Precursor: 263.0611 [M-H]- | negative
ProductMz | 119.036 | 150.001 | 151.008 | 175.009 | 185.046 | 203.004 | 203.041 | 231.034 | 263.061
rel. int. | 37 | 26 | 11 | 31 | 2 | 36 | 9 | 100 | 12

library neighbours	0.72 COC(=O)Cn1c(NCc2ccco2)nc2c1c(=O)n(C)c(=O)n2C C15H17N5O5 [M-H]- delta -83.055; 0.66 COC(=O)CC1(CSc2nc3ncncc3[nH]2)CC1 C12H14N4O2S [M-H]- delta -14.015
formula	C11H12N4O2S
precursor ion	C11H11N4O2S-
smiles	COC(=O)C(Sc1nc2ncncc2[nH]1)C1CC1
instrument	Bruker timsTOF Pro 2
collision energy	20 eV
ccs	160.4
